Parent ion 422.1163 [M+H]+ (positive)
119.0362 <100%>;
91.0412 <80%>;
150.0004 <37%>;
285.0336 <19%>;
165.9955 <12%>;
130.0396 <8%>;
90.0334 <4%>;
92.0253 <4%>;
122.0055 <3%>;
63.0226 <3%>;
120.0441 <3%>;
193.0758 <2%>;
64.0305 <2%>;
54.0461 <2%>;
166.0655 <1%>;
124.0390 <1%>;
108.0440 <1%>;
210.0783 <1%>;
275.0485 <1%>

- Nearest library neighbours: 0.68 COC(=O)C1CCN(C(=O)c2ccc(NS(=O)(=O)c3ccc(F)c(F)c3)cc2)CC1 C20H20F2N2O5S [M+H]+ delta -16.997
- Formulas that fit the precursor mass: C17H20ClN7O2S (+0.6 ppm), C25H16ClN5 (-0.9 ppm), C22H19N3O4S (-1.4 ppm), C12H28N3O7PS2 (-3.8 ppm), C15H16F5N7S (-4.2 ppm); 108 CHNOPSFCl formulas within 5 ppm
- Molecular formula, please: C22H19N3O4S
- Peak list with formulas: 165.9955 C7H4NO2S+, 150.0004 C7H4NOS+, 119.0362 C7H5NO+, 91.0412 C6H5N+, 90.0334 C6H4N+
- Substructures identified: amide, aniline nitrogen, nitrile, sulfonamide, benzene ring
- Connectivity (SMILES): CCOc1ccccc1NC(=O)c1cccc(NS(=O)(=O)c2ccc(C#N)cc2)c1
- Instrument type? Orbitrap ID-X
- Which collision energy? NCE 60%
